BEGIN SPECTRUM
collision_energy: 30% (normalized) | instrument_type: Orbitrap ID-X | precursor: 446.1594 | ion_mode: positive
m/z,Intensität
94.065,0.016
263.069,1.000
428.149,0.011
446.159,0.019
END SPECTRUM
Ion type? [M+H]+. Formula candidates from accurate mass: C21H24ClN5O4 (+1.0 ppm), C17H32ClNO8S (-3.6 ppm), C20H24F4N3O2P (-4.7 ppm); 100 CHNOPSFCl formulas within 5 ppm. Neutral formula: C21H24ClN5O4. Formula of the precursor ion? C21H25ClN5O4+. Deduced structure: C1CC(C(=O)Nc2cc(OC)c(OC)c(OC)c2)CN(c2nnc3ccc(Cl)cn23)C1. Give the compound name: 1-{6-CHLORO-[1,2,4]TRIAZOLO[4,3-A]PYRIDIN-3-YL}-N-(3,4,5-TRIMETHOXYPHENYL)PIPERIDINE-3-CARBOXAMIDE.
